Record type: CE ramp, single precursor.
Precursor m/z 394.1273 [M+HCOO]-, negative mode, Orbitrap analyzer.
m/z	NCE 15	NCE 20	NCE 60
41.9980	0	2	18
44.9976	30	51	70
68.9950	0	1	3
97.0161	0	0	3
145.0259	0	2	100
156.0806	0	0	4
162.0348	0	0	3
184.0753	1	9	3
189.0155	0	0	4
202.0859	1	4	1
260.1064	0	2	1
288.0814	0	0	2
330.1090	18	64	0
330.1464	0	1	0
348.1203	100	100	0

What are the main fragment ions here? 348.1203 C19H17F3NO2-; 41.9980 CNO-
Candidate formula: C19H18F3NO2
In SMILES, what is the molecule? O=C(NCC1(O)CCc2ccccc2C1)c1ccccc1C(F)(F)F
